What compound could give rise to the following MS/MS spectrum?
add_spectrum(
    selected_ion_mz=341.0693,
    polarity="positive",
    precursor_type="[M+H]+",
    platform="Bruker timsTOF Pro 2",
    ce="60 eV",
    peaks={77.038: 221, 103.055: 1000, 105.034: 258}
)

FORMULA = C14H11F3N4OS
SMILES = Cn1c(SCc2ncc(-c3ccccc3)o2)nnc1C(F)(F)F
